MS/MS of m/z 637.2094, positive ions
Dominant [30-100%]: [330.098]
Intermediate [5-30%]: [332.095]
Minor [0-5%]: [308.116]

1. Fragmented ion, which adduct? [2M+Na]+
2. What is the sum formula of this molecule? C15H18ClN3O2
3. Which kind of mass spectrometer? Bruker timsTOF Pro 2
4. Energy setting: stepped 20/40/60 eV
5. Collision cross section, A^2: 255.2
